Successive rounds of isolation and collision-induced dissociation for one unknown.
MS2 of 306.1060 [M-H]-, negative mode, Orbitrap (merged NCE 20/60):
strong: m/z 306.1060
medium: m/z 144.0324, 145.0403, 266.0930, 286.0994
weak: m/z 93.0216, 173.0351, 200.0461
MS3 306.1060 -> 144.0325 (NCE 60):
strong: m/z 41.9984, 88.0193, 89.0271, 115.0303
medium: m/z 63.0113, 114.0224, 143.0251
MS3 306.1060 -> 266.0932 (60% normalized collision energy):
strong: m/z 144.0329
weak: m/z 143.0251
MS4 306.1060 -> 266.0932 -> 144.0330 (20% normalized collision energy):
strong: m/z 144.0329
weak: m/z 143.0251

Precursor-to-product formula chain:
C15H14F2N3O2- -(C7H10F2NO)-> C8H4N2O-
C15H14F2N3O2- -(F2H2)-> C15H12N3O2- -(C7H8NO)-> C8H4N2O-
{"formula": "C15H15F2N3O2", "smiles": "O=C(c1ccc2c(=O)[nH]cnc2c1)N1CCC(C(F)F)CC1"}
